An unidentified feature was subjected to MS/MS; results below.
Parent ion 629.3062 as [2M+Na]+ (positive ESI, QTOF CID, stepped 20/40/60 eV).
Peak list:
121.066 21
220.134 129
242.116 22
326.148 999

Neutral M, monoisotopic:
303.1583
Deduce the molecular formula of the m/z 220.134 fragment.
C13H18NO2+
What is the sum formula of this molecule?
C16H21N3O3
Double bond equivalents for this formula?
8
Compound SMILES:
c1cc(CN2CC(OC)CC2c2nnc(C)o2)ccc1CO
